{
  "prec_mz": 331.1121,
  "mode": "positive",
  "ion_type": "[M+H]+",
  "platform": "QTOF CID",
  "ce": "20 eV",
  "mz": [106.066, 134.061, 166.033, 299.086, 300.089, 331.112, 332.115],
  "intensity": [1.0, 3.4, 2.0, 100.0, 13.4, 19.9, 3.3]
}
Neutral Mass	330.1038
Candidate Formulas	C17H18N2O3S (+3.1 ppm), C13H18N2O8 (-4.5 ppm), C20H14F4 (+5.0 ppm), C16H17F3O4 (-9.3 ppm), C17H15FN2O4 (+9.8 ppm); 73 CHNOPSFCl formulas within 10 ppm
Formula	C17H18N2O3S
Groups	ester; amide; methoxy; pyridine; thiophene
Smiles	c1(C(=O)OC)c(C2CC2)csc1NC(=O)Cc1ccc(C)nc1
